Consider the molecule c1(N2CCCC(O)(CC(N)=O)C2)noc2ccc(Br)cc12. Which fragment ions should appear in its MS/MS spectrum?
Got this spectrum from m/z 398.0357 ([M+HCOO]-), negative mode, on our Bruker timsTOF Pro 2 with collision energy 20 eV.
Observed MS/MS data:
<peak_list>
<ion x="195.940" y="956" label="C7H3BrNO-"/>
<ion x="264.962" y="312" label="C10H6BrN2O2-"/>
<ion x="292.993" y="259" label="C12H10BrN2O2-"/>
<ion x="352.031" y="1000" label="C14H15BrN3O3-"/>
</peak_list>
CCS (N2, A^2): 178.1
